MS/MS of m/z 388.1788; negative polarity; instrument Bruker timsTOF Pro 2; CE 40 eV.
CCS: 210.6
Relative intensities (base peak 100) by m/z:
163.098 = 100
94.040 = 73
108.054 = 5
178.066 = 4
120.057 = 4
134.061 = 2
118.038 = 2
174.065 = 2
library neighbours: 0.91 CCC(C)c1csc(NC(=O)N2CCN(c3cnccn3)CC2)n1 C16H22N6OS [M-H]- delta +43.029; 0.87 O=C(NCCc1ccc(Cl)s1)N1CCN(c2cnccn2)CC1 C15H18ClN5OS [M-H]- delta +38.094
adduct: [M+HCOO]-
candidate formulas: C18H22FN5O (-0.7 ppm), C20H26ClN3 (-2.7 ppm), C14H31Cl2N3O2 (+3.7 ppm); 35 CHNOPSFCl formulas within 10 ppm
formula: C18H22FN5O
fragments: 163.098 C8H11N4-, 120.057 C6H6N3-, 94.040 C4H4N3-
rdbe: 10
smiles: Cc1ccc(C(C)NC(=O)N2CCN(c3cccnn3)CC2)cc1F
